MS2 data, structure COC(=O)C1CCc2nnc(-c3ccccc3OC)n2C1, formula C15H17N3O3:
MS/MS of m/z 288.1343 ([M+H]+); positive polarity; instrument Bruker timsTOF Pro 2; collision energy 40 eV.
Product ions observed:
mass = 187.075,212.083,213.090,214.098,228.114,245.116,256.109,273.111,288.135
height = 0.103,0.095,0.141,1.000,0.087,0.025,0.040,0.150,0.190
ion = -,C12H10N3O+,-,C12H12N3O+,C13H14N3O+,-,C14H14N3O2+,C14H15N3O3+,C15H18N3O3+
